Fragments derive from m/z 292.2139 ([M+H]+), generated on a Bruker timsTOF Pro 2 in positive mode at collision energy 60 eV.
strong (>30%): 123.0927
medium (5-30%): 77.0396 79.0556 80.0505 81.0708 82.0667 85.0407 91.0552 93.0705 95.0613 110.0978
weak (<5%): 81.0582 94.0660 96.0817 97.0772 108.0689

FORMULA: C15H25N5O
SMILES: Cc1cc(CCNC(=O)N2CC(N)C3(CCC3)C2)nn1C
NAME: 8-amino-N-[2-(1,5-dimethyl-1H-pyrazol-3-yl)ethyl]-6-azaspiro[3.4]octane-6-carboxamide
